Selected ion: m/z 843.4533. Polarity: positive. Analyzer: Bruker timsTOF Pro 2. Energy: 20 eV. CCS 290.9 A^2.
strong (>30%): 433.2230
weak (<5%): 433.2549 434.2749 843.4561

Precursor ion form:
[2M+Na]+
Give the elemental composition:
C23H30N4O3
